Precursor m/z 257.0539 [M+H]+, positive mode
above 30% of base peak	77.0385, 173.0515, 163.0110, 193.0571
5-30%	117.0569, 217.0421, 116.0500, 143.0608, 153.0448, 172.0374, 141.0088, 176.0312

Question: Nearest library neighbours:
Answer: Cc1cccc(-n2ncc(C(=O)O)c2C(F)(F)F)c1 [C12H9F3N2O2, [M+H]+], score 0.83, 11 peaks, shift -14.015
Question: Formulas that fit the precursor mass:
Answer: C8H8F4N2O3 (-1.9 ppm), C11H7F3N2O2 (+2.6 ppm), C7H9N6O3P (-2.9 ppm), C10H18Cl2OS (+4.2 ppm), C6H8ClF3N6 (+5.9 ppm); 27 CHNOPSFCl formulas within 10 ppm
Question: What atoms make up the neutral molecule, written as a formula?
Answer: C11H7F3N2O2
Question: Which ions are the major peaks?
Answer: 217.0421 C11H6FN2O2+, 193.0571 C10H7F2N2+, 173.0515 C10H6FN2+, 163.0110 C5H2F3N2O+, 77.0385 C6H5+
Question: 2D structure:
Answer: O=C(O)c1cnn(-c2ccccc2)c1C(F)(F)F
Question: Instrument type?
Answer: Bruker timsTOF Pro 2
Question: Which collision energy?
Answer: 40 eV
